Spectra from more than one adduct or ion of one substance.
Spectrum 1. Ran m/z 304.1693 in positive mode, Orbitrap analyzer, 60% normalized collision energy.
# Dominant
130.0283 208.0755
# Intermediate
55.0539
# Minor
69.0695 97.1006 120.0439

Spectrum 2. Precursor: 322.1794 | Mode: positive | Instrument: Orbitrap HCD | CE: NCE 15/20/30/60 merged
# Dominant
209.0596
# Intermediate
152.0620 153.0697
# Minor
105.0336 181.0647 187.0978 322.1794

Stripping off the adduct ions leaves 321.1726 from 304.1693 as [M+H-H2O]+, 321.1721 from 322.1794 as [M+H]+.
What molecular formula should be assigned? C21H23NO2. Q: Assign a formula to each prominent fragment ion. from the [M+H]+ precursor, 209.0596 C14H9O2+, 153.0697 C12H9+, 152.0620 C12H8+. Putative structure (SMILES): CC1CCC(N2C(=O)c3ccccc3C2(O)c2ccccc2)CC1.
